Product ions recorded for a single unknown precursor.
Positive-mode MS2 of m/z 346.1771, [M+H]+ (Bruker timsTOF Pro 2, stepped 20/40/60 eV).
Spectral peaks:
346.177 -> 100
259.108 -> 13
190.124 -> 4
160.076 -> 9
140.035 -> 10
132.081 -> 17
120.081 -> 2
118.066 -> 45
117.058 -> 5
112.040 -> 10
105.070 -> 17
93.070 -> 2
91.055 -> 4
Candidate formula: C18H23N3O4
Inferred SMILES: Cc1cc(OCC(=O)NCc2ccccc2CN2CCOCC2)no1
